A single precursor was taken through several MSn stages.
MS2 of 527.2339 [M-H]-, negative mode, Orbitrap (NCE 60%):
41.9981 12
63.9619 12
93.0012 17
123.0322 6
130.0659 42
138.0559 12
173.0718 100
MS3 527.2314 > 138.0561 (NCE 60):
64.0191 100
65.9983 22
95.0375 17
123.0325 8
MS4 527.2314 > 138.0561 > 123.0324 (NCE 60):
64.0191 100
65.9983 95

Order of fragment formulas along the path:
C27H35N4O5S- -(C20H27N3O3S)-> C7H8NO2- -(CH3)-> C6H5NO2-
1. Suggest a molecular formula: C27H36N4O5S
2. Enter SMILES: CCS(=O)(=O)N1CCC(C(C)n2c(C)c(C(=O)NCc3c(OC)cc(C)[nH]c3=O)c3ccccc32)CC1
